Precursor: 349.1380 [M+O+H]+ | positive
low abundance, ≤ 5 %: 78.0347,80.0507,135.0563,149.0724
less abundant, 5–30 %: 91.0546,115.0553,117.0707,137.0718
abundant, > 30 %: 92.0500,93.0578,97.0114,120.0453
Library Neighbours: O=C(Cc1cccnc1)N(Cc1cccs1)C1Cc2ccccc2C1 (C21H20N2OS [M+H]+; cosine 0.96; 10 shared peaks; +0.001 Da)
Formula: C17H20N2O5
Fragments: 137.0718 C7H9N2O+; 135.0563 C7H7N2O+; 120.0453 C7H6NO+; 93.0578 C6H7N+; 92.0500 C6H6N+; 91.0546 C7H7+
Diagnostic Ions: 91.0546 = benzyl/tropylium
Groups: carboxylic acid; amide; lactam; methoxy; benzene ring
Smiles: COCc1cc(NC(=O)C2CC(=O)N(C3CC3)C2)cc(C(=O)O)c1
Instrument: Bruker timsTOF Pro 2
Collision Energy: 60 eV
Ccs: 188.3
